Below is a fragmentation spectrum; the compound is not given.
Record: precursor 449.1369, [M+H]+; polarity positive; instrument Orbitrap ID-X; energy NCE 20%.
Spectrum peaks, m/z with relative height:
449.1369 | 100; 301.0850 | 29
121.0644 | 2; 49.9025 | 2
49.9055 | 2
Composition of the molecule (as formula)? C24H21ClN4O3. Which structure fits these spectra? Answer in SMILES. c1cccc(CC(=O)N2CCc3c(nc4cc(-c5ccccc5Cl)[nH]n4c3=O)C2)c1OC.
